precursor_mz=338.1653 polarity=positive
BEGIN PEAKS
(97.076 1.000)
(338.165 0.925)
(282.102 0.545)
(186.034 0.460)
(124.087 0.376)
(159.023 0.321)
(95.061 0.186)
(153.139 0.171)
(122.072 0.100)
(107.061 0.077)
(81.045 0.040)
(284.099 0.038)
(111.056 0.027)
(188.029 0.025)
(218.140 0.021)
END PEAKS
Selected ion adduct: [M+H]+
Molecular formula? C15H23N5O2S
Annotate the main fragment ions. 282.102 C11H16N5O2S+, 124.087 C6H10N3+, 97.076 C5H9N2+
Substructures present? sulfonamide, pyrazole, pyrimidine
Can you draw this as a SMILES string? Cc1cc(C)nc(NS(=O)(=O)c2c(C)nn(C(C)(C)C)c2C)n1
Which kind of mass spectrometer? Bruker timsTOF Pro 2
Energy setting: stepped 20/40/60 eV
Collision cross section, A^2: 184.1
